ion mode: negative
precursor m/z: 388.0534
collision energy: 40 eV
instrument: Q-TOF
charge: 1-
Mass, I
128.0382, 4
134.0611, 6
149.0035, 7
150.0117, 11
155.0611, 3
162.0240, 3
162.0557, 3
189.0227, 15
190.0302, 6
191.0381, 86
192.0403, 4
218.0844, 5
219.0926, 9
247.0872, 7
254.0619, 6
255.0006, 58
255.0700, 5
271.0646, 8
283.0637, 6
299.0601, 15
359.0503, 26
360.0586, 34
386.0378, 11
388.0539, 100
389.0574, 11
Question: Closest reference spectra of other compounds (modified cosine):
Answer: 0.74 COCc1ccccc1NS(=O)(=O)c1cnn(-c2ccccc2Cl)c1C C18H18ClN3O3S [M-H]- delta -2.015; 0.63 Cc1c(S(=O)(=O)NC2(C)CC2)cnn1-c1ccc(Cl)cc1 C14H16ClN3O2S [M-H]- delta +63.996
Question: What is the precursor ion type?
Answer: [M-H]-
Question: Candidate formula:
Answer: C18H16ClN3O3S
Question: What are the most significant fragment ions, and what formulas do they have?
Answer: 360.0586 C17H15ClN3O2S-; 359.0503 C17H14ClN3O2S-; 191.0381 C10H8ClN2-
Question: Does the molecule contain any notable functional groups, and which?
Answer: aniline nitrogen, sulfonamide, benzene ring, pyrazole, aryl chloride
Question: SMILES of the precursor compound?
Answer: Cc1c(S(=O)(=O)Nc2ccc3c(c2)COC3)cnn1-c1ccccc1Cl
Question: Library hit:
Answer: 1-(2-chlorophenyl)-N-(1,3-dihydro-2-benzofuran-5-yl)-5-methyl-1H-pyrazole-4-sulfonamide
